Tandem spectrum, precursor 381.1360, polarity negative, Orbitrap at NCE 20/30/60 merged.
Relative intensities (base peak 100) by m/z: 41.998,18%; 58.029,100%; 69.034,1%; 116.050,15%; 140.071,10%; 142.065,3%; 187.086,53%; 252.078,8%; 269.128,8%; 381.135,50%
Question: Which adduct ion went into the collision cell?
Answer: [M-H]-
Question: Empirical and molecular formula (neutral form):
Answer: C22H23ClN2O2
Question: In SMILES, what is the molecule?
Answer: O=C(CCc1c[nH]c2ccccc12)N1CCC(O)(c2ccc(Cl)cc2)CC1
